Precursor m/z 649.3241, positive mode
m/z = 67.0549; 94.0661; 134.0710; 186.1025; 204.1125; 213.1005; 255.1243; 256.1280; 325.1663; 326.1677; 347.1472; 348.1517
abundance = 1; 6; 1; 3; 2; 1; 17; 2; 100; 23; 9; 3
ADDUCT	[2M+H]+
FORMULA	C18H20N4O2
PRECURSOR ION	C36H41N8O4+
SMILES	n1c(-c2cccc(NC(=O)C(C)C)c2)noc1C1(C#N)CCCC1
INSTRUMENT	Bruker timsTOF Pro 2
COLLISION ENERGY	stepped 20/40/60 eV
CCS	245.7
